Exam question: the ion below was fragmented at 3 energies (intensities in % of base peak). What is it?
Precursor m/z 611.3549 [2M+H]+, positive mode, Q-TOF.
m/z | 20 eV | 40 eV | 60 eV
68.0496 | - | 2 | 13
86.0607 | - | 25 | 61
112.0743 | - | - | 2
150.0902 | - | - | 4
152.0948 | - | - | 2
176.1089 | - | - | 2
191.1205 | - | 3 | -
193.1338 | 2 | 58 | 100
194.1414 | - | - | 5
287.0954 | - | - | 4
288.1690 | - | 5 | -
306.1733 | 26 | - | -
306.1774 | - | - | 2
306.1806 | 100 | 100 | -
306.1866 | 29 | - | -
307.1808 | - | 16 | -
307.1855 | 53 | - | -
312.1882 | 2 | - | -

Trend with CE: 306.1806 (C16H24N3O3+) dominant early, 193.1338 (C11H17N2O+) dominant late.
- Interpreted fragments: 306.1806 C16H24N3O3+; 193.1338 C11H17N2O+; 86.0607 C4H8NO+; 68.0496 C4H6N+
- What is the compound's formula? C16H23N3O3
- Report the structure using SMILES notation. COc1cccc(N2CCN(C(=O)C3CC(O)CN3)CC2)c1
